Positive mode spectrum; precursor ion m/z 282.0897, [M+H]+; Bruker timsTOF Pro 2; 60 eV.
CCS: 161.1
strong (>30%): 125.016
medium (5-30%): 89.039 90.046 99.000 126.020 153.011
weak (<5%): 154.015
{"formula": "C14H16ClNO3", "smiles": "c1c(Cl)ccc(C(=O)N2CCCC2CC(=O)O)c1C"}
